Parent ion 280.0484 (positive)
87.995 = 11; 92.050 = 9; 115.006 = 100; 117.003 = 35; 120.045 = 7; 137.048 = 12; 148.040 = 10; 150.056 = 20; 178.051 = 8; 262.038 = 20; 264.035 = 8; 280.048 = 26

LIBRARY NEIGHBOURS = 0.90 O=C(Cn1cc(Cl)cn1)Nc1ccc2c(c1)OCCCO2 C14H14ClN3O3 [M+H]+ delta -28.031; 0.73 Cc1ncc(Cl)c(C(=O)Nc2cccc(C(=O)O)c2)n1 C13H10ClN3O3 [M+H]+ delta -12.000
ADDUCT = [M+H]+
CANDIDATE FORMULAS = C12H10ClN3O3 (+0.2 ppm), C6H13F3N3O2PS (-2.5 ppm), C7H11Cl2N7O (+3.3 ppm), C13H13NO2S2 (+8.4 ppm), C10H9ClF3N3O (+9.0 ppm); 45 CHNOPSFCl formulas within 10 ppm
FORMULA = C12H10ClN3O3
FRAGMENTS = 262.038 C12H9ClN3O2+; 150.056 C8H8NO2+; 115.006 C4H4ClN2+
SMILES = O=C(Cn1cc(Cl)cn1)Nc1ccc2c(c1)OCO2
INSTRUMENT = Bruker timsTOF Pro 2
COLLISION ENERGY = 20/40/60 eV combined
CCS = 161.7
